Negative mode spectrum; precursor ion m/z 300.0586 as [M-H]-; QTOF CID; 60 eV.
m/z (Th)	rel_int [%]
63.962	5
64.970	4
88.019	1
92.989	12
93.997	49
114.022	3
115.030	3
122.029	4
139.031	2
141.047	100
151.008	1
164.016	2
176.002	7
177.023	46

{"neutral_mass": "301.0652", "precursor_ion": "C12H15ClN3O2S-", "fragments": "177.023 C9H6ClN2-; 141.047 C9H5N2-; 93.997 CH4NO2S-", "formula": "C12H16ClN3O2S", "rdbe": "6", "groups": "sulfonamide; benzene ring; imidazole; aryl chloride", "name": "N-[1-(5-chloro-1H-1,3-benzodiazol-2-yl)ethyl]-N-methylethane-1-sulfonamide", "smiles": "CCS(=O)(=O)N(C)C(C)c1nc2cc(Cl)ccc2[nH]1"}
